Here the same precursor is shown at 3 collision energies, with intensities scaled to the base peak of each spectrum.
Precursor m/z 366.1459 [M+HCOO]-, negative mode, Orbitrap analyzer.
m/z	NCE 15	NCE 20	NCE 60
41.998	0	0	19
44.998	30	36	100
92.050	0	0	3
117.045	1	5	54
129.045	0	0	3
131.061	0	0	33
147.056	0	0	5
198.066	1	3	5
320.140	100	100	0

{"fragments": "320.140 C19H18N3O2-; 131.061 C8H7N2-; 117.045 C7H5N2-; 41.998 CNO-", "formula": "C19H19N3O2", "smiles": "O=C(Cn1cnc2ccccc21)NCC1Cc2ccccc2CO1"}
